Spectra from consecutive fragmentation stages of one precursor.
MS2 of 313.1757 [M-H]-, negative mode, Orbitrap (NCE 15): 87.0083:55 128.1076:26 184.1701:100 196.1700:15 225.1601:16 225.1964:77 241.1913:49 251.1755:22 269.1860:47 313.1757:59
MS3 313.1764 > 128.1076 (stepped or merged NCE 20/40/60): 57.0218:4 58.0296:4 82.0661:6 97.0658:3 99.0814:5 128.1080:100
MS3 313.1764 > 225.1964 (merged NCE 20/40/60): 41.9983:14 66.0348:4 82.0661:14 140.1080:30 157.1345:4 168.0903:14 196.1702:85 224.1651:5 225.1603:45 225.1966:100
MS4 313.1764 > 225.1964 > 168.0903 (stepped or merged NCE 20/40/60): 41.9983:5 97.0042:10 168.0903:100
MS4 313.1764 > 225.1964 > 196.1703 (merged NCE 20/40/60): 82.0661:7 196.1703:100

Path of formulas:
C15H25N2O5- -(C8H11NO4)-> C7H14NO-
C15H25N2O5- -(C2O4)-> C13H25N2O- -(CH3N)-> C12H22NO-
Which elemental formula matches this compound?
C15H26N2O5
What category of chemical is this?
Organic acids and derivatives > Carboxylic acids and derivatives > Amino acids, peptides, and analogues
Structure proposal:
CC(C)CCNC(=O)C(CC(C)C)NC(=O)C1OC1C(=O)O
Proper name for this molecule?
e-64c
